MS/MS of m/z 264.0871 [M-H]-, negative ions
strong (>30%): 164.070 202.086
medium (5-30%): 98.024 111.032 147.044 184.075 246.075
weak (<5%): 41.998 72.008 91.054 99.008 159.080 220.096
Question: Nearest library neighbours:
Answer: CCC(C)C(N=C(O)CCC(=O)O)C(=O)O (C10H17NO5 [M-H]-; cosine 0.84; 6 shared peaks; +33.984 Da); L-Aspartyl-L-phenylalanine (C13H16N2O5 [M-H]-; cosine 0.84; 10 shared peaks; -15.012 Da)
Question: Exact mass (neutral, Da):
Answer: 265.0950
Question: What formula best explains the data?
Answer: C13H15NO5
Question: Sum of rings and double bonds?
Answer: 7
Question: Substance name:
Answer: Succinic acid L-phenylalanine
Question: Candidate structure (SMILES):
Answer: O=C(O)CCC(=O)NC(Cc1ccccc1)C(=O)O
Question: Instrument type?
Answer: Orbitrap ID-X
Question: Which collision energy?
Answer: NCE 20%
